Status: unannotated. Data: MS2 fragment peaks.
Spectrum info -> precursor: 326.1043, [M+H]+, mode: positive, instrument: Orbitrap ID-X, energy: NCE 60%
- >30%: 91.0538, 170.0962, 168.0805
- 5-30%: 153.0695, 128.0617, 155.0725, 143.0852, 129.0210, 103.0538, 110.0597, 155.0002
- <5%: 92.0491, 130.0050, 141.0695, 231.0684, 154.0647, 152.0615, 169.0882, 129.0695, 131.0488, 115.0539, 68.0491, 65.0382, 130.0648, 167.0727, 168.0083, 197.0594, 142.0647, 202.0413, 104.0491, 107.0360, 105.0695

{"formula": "C18H16ClN3O", "smiles": "c1nc(NC(=O)C(Cc2ccccc2)n2cccc2)ccc1Cl"}
